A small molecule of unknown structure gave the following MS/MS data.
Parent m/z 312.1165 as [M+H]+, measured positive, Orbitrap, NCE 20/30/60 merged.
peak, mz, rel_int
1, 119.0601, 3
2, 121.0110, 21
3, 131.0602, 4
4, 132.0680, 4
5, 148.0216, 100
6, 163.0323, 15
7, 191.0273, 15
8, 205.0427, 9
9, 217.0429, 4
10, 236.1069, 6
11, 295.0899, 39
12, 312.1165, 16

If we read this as [M+H]+, the neutral should be 312.1165 - 1.0073 = 311.1092 Da.
5 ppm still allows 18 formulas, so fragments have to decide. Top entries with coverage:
C17H17N3OS 0.0 ppm, 90%
C11H16F3N3O4 -0.2 ppm, 83%
C14H18FN3O2S -3.7 ppm, 88%
C8H17F4N3O5 -3.9 ppm, 63%
C10H14FN9S +4.9 ppm, 57%
Tie-break: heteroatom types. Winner C17H17N3OS (0.0 ppm, RDBE 11); runner-up C14H18FN3O2S needs more element kinds.
Fragment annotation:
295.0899 C17H15N2OS+, loss of ammonia (H3N)
236.1069 C16H14NO+, loss of CH4N2S
217.0429 C11H9N2OS+, loss of C6H9N
205.0427 C10H9N2OS+, loss of C7H9N
191.0273 C9H7N2OS+, loss of C8H11N
163.0323 C8H7N2S+, loss of C9H11NO
148.0216 C8H6NS+, loss of C9H12N2O
132.0680 C8H8N2+, loss of C9H10NOS
131.0602 C8H7N2+, loss of C9H11NOS
Pieces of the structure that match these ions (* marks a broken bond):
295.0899 *C(=S)N1N=C(c2cccc(OC)c2)CC1c1ccccc1
236.1069 *N=C(CC(*)c1ccccc1)c1cccc(OC)c1
217.0429 *C(=S)N1N=C(c2cccc(OC)c2)CC1*
163.0323 *C(c1ccccc1)N(*)C(N)=S
Structure: COc1cccc(C2=NN(C(N)=S)C(c3ccccc3)C2)c1 (C17H17N3OS).
